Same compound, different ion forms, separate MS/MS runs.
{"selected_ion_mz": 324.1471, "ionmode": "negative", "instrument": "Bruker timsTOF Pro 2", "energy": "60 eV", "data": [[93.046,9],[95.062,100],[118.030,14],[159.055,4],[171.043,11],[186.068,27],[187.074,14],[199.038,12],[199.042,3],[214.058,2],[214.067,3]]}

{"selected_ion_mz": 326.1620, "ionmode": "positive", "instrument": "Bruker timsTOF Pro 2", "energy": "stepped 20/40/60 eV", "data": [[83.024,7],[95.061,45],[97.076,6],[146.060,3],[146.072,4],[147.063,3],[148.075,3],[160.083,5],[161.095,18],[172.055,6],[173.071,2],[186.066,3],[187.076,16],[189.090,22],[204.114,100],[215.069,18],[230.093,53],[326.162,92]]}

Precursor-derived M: 325.1544 from 324.1471 as [M-H]-, 325.1547 from 326.1620 as [M+H]+.
MolecularFormula:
C17H19N5O2
Annotate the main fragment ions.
from the [M+H]+ precursor, 230.093 C12H12N3O2+, 215.069 C11H9N3O2+, 204.114 C11H14N3O+, 97.076 C5H9N2+, 95.061 C5H7N2+
Suggested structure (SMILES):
COc1cccc(-c2cc(NC(=O)Cc3cc(C)[nH]n3)n(C)n2)c1
Title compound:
N-[3-(3-methoxyphenyl)-1-methyl-1H-pyrazol-5-yl]-2-(5-methyl-1H-pyrazol-3-yl)acetamide
